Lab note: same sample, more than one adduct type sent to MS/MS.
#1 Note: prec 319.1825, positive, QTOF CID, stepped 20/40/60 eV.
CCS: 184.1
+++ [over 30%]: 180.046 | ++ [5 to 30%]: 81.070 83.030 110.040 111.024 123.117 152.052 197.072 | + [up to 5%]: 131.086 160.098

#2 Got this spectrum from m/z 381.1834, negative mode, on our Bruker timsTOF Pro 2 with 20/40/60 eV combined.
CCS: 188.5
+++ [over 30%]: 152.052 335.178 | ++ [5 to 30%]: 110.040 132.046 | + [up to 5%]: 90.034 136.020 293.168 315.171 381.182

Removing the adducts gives 336.1858 from 319.1825 as [M+H-H2O]+, 336.1852 from 381.1834 as [M+HCOO]-.
Question: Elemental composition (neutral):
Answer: C18H25FN2O3
Question: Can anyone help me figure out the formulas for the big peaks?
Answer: from the [M+HCOO]- precursor, 335.178 C18H24FN2O3-, 152.052 C8H7FNO-, 132.046 C8H6NO-, 110.040 C6H5FN-
Question: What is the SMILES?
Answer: C1(C(C)(O)CNC(=O)c2cc(NC(C)=O)ccc2F)CCCCC1
Question: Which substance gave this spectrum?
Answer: N-(2-cyclohexyl-2-hydroxypropyl)-5-acetamido-2-fluorobenzamide
